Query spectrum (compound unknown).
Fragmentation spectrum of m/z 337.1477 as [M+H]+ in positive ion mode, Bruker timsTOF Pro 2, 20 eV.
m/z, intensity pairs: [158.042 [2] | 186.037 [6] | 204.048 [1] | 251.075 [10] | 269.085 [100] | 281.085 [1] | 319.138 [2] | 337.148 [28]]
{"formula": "C16H18F2N4O2", "smiles": "CC(C1CC1)n1cc(NC(=O)c2cccc(OCC(F)F)n2)cn1", "name": "N-[1-(1-cyclopropylethyl)-1H-pyrazol-4-yl]-6-(2,2-difluoroethoxy)pyridine-2-carboxamide"}
